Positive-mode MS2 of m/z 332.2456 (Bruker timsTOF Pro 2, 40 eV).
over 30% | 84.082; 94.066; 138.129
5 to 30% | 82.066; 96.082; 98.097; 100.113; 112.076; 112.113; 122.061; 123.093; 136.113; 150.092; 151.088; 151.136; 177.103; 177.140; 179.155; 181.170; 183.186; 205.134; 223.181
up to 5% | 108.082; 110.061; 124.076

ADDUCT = [M+H]+
NEUTRAL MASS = 331.2372
PRECURSOR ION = C18H30N5O+
FORMULA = C18H29N5O
GROUPS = amide, tertiary amine, piperidine
SMILES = O=C(Cn1cc(C2CC2)nn1)N1CCCC(N2CCCCCC2)C1
